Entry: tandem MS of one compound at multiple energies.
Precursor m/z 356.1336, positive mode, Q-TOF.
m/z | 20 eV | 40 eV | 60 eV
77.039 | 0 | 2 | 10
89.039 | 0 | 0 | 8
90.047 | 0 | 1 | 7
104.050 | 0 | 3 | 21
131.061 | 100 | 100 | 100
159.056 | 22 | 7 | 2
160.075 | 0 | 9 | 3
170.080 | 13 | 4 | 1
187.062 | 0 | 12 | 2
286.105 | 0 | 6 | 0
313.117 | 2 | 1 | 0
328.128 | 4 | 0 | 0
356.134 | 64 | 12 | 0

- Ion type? [M+H]+
- Which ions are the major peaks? 187.062 C9H7N4O+, 170.080 C6H11F3NO+
- What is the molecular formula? C15H16F3N5O2
- What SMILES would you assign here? CC1C(C(F)(F)F)OCCN1C(=O)Cc1ccc(-n2cnnn2)cc1
